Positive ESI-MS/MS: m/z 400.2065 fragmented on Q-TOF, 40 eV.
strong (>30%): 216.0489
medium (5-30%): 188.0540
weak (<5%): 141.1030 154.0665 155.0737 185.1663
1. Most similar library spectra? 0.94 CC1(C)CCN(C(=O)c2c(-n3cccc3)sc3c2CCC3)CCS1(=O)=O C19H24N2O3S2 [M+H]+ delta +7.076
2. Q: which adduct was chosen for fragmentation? [M+H]+
3. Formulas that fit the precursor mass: C22H29N3O2S (+2.9 ppm), C14H33N5O4S2 (+4.6 ppm), C17H38NO3PS2 (-9.6 ppm); 76 CHNOPSFCl formulas within 10 ppm
4. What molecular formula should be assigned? C22H29N3O2S
5. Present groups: amide; piperidine; thiophene
6. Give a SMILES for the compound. CC(C)C(=O)NCC1CCCN(C(=O)c2c(-n3cccc3)sc3c2CCC3)C1
